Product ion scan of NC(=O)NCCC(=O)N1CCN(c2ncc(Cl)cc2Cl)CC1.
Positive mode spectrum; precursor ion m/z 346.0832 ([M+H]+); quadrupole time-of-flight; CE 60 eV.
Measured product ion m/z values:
145.957 (11, C5H2Cl2N+), 153.022 (12), 161.988 (8), 162.984 (8, C5H5Cl2N2+), 174.984 (3, C6H5Cl2N2+), 186.983 (7, C7H5Cl2N2+), 188.999 (100, C7H7Cl2N2+), 215.016 (5, C9H9Cl2N2+), 216.010 (2, C8H8Cl2N3+)
